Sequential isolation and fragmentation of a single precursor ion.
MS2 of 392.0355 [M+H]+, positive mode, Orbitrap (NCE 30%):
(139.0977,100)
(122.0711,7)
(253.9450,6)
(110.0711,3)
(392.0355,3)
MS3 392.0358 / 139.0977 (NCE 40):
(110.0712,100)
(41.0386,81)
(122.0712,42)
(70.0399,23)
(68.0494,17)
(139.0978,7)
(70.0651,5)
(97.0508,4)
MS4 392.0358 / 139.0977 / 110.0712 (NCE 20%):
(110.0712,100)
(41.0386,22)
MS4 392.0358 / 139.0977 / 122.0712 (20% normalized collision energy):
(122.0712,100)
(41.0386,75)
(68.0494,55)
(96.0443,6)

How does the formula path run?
C15H15BrN5O3+, minus C9H4BrNO3 gives C6H11N4+, minus CH3N gives C5H8N3+
C15H15BrN5O3+, minus C9H4BrNO3 gives C6H11N4+, minus H3N gives C6H8N3+
Formula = C15H14BrN5O3
Smiles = c1(C(=O)NCc2nncn2C2CC2)cc(Br)cc2c1NC(=O)CO2
